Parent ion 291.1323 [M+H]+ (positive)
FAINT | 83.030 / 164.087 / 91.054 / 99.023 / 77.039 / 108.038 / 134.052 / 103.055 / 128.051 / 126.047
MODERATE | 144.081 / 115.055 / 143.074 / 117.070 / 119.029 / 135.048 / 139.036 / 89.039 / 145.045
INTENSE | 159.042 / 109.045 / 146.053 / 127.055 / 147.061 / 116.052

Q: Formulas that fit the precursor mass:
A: C16H19FN2S (-0.9 ppm), C13H17F3N2O2 (+2.8 ppm), C6H14F4N8O (+8.1 ppm); 27 CHNOPSFCl formulas within 10 ppm
Q: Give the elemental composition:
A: C13H17F3N2O2
Q: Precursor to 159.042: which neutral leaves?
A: C5H12N2O2
Q: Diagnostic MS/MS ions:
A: 91.054 = benzyl/tropylium
Q: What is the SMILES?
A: CC(Cc1ccccc1C(F)(F)F)NC(=O)NCCO
Q: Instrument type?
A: Bruker timsTOF Pro 2
Q: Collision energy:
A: 60 eV
Q: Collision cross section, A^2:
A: 157.1
